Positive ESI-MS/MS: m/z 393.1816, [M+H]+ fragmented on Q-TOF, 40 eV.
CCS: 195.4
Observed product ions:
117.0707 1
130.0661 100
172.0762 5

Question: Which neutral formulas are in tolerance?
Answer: C12H29FN4O7S (+0.6 ppm), C23H24N2O4 (+1.8 ppm), C11H21F5N8O2 (+9.1 ppm); 110 CHNOPSFCl formulas within 10 ppm
Question: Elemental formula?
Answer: C23H24N2O4
Question: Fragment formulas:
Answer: 172.0762 C11H10NO+, 130.0661 C9H8N+
Question: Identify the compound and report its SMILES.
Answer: CC(=O)N1C=Cc2ccccc2C1CC(=O)NC(CCC(=O)O)c1ccccc1
